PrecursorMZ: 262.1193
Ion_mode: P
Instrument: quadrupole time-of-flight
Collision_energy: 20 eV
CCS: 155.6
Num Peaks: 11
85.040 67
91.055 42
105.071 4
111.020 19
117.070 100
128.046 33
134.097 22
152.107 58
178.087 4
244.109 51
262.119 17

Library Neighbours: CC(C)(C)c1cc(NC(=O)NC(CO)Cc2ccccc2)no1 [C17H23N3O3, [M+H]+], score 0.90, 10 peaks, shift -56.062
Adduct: [M+H]+
Formula: C13H15N3O3
Fragments: 244.109 C13H14N3O2+, 152.107 C9H14NO+, 117.070 C9H9+, 91.055 C7H7+, 85.040 C3H5N2O+
Diagnostic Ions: 91.055 = benzyl/tropylium
Groups: alcohol; urea; benzene ring
Smiles: O=C(Nc1ccon1)NC(CO)Cc1ccccc1
